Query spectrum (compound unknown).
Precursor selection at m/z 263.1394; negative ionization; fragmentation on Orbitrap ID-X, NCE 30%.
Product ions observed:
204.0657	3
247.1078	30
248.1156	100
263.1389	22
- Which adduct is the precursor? [M-H]-
- Which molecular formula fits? C14H20N2O3
- Connectivity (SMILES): COc1cc(C=CC(=O)NCCCCN)ccc1O
- What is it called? Feruloylputrescine
